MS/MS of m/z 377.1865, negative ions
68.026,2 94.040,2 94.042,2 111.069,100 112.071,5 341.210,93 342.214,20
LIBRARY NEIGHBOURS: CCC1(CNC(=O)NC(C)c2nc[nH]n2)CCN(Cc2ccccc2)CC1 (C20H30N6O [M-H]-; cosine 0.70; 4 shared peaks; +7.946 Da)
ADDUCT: [M+Cl]-
NEUTRAL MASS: 342.2168
FORMULA: C18H26N6O
SMILES: CC(NC(=O)NCC1CCN(Cc2ccccc2)CC1)c1nc[nH]n1
INSTRUMENT: Bruker timsTOF Pro 2
COLLISION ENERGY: stepped 20/40/60 eV
CCS: 198.4
